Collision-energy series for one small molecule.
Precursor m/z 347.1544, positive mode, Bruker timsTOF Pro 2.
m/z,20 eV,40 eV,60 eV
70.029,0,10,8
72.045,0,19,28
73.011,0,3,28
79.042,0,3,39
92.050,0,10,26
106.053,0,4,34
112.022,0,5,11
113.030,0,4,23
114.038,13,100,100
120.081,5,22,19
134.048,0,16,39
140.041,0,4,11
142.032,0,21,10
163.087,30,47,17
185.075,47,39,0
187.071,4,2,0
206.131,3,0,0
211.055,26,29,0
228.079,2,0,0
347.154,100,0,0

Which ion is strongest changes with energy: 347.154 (C17H23N4O2S+) at the low end, 114.038 (C5H8NS+) at the high end.
- Ionization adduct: [M+H]+
- From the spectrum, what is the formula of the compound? C17H22N4O2S
- What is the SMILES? CCC(NC(=O)N1CCOC(c2nc(C)cs2)C1)c1ccncc1
